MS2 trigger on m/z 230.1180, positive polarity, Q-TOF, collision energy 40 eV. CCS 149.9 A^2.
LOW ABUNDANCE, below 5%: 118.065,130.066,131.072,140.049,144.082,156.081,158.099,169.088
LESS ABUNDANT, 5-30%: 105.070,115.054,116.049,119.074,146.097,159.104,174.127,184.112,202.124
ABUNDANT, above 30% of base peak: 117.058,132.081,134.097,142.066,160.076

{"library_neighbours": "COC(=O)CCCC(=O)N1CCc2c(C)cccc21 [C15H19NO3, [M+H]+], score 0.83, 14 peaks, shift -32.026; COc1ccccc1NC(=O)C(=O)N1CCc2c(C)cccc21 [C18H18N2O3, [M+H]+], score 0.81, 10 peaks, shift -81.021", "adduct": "[M+H-CH3OH]+", "candidate_formulas": "C15H19NO3 (+1.7 ppm), C13H21F2NS (+2.5 ppm), C10H20ClN5O (+5.0 ppm), C9H20N5O2P (+5.7 ppm), C10H19F4NO2 (+6.7 ppm); 9 CHNOPSFCl formulas within 10 ppm", "formula": "C15H19NO3", "smiles": "COC(=O)CCCC(=O)N1CCc2cc(C)ccc21"}
